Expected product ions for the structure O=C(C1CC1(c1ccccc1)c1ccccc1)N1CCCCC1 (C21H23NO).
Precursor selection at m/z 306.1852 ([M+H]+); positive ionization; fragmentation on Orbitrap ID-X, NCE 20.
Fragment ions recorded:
306.1854 100 C21H24NO+
91.0539 8 C7H7+
112.0752 7 C6H10NO+
228.1381 4 C15H18NO+
221.0959 3 C16H13O+
86.0959 3 C5H12N+
181.1011 2 C14H13+
